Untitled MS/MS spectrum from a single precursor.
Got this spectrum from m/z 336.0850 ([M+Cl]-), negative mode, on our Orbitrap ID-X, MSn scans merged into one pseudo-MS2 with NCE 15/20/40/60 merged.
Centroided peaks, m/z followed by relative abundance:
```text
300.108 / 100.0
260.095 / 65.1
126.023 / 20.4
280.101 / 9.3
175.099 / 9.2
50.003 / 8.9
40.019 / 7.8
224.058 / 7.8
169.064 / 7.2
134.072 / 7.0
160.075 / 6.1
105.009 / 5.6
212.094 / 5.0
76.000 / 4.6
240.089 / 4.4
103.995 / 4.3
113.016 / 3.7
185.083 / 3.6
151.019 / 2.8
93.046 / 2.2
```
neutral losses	ClH (hydrogen chloride) to 300.108
formula	C12H14F3N5O
smiles	Cc1nn(C)c(C)c1-c1cc(C(=O)NCC(F)(F)F)[nH]n1
